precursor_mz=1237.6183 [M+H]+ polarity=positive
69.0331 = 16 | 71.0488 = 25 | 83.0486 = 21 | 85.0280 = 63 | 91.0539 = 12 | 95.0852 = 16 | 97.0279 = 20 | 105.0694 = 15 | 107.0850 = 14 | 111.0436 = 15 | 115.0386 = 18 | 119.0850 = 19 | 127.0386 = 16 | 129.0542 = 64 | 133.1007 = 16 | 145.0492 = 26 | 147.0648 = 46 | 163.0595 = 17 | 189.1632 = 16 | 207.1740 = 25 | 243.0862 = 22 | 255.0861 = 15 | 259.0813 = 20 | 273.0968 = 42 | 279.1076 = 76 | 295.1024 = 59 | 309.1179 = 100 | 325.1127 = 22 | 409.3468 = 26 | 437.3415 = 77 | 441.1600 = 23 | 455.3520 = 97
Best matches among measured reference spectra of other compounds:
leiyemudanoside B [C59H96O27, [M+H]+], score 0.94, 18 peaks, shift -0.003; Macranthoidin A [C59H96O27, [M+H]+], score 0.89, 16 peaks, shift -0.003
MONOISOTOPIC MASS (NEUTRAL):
1236.6139
Predicted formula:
C59H96O27
Rings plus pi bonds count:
12
Likely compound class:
Lipids and lipid-like molecules > Prenol lipids
Substructure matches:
ester; alcohol; glycoside
What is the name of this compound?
Cauloside F
Connectivity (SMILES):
C1(O)C(O)C(C)OC(OCC2OC(OCC3OC(OC(=O)C45CCC(C)(C)CC4C4=CCC6C7(C)CCC(OC8OCC(O)C(O)C8OC8OC(CO)C(O)C(O)C8O)C(C)(CO)C7CCC6(C)C4(C)CC5)C(O)C(O)C3O)C(O)C(O)C2O)C1O
Which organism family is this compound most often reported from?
Ranunculaceae
MS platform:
Orbitrap ID-X
Energy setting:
stepped or merged NCE 15/20/60
